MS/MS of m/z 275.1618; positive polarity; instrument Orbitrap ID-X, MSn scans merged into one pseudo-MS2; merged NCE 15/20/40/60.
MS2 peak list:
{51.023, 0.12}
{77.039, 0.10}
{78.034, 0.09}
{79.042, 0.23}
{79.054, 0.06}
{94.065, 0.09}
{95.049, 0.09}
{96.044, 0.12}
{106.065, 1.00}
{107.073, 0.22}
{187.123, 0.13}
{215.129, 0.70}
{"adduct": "[M+H]+", "neutral_mass": "274.1542", "candidate_formulas": "C13H18N6O (+1.1 ppm), C13H26N2S2 (+2.9 ppm), C10H19FN6O2 (-3.0 ppm), C18H20F2 (+4.4 ppm), C11H23N4O2P (-4.9 ppm); 7 CHNOPSFCl formulas within 5 ppm", "formula": "C13H18N6O", "groups": "urea; pyridine", "smiles": "CC(C)(NC(N)=O)c1cn(CCc2cccnc2)nn1"}
